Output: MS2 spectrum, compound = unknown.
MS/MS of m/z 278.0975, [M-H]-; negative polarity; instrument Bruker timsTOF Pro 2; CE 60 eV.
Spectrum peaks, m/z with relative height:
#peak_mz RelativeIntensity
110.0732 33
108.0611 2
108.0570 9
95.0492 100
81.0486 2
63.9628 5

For [M-H]- the neutral molecule weighs 278.0975 + 1.0073 = 279.1048.
10 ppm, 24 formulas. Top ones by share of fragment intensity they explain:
C10H18FN3O3S -1.8 ppm, 100%
C13H17N3O2S +2.3 ppm, 100%
C11H22NO3PS -3.7 ppm, 100%
C12H22ClNO2S -4.3 ppm, 99%
C10H21N3O2S2 -9.8 ppm, 100%
Explained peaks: C13H17N3O2S ties C10H21N3O2S2. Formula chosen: C13H17N3O2S (+2.3 ppm, RDBE 7).
Major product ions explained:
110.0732 C5H8N3-, loss of C8H8O2S
108.0570 C5H6N3-, loss of C8H10O2S
63.9628 O2S-, loss of C13H16N3
Cleaved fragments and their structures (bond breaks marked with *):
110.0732 *Nc1cc(C)nn1C
108.0570 *Nc1cc(C)nn1C
What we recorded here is N-(1,3-dimethyl-1H-pyrazol-5-yl)-2-phenylethane-1-sulfonamide, with formula C13H17N3O2S and SMILES Cc1cc(NS(=O)(=O)CCc2ccccc2)n(C)n1.
